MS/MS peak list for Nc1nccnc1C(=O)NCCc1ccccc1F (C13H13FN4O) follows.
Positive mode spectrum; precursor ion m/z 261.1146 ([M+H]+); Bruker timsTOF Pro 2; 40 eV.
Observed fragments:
strong (>30%): 94.0403 103.0546
medium (5-30%): 77.0387 123.0609
weak (<5%): 67.0293 122.0353
